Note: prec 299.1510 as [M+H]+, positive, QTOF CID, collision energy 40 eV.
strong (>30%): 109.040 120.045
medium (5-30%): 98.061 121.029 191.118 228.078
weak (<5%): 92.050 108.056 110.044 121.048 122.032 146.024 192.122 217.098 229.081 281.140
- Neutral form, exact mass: 298.1430
- Can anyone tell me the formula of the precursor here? C16H19N4O2+
- What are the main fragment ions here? 228.078 C12H10N3O2+; 191.118 C11H15N2O+; 146.024 C8H4NO2+; 120.045 C7H6NO+; 109.040 C5H5N2O+; 98.061 C5H8NO+; 92.050 C6H6N+
- Losses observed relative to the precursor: C4H9N (pyrrolidine) to 228.078
- Neutral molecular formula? C16H18N4O2
- From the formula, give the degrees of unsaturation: 10
- Which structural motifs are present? amide, benzene ring, pyrrolidine, pyrazole
- Can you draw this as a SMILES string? Cc1cc(C(=O)Nc2ccc(C(=O)N3CCCC3)cc2)[nH]n1
